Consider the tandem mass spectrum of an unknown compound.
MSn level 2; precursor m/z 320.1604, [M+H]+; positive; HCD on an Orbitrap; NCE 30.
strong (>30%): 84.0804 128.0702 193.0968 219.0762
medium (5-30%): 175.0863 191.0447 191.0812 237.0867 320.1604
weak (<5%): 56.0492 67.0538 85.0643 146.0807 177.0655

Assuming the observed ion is [M+H]+, M is 320.1604 - 1.0073 = 319.1531 Da.
Candidate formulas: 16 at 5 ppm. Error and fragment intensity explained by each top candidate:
C16H21N3O4 -0.3 ppm, 100%
C10H22N7O3P +3.0 ppm, 87%
C9H18FN9O3 +4.6 ppm, 93%
Top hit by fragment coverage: C16H21N3O4 [-0.3 ppm, RDBE 8]
Interpretation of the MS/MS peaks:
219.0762 C11H11N2O3+, loss of C5H11NO
193.0968 C10H13N2O2+, loss of C6H9NO2
191.0812 C10H11N2O2+, loss of C6H11NO2
191.0447 C9H7N2O3+, loss of C7H15NO
177.0655 C9H9N2O2+, loss of C7H13NO2
175.0863 C10H11N2O+, loss of C6H11NO3
128.0702 C6H10NO2+, loss of C10H12N2O2
84.0804 C5H10N+, loss of C11H12N2O4; tetrahydropyridinium (piperidine type)
56.0492 C3H6N+, loss of C13H16N2O4
Record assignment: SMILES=N1(C(=O)N2CCCC(O)C2)CCCc2cc(C(=O)OC)cnc21; formula=C16H21N3O4
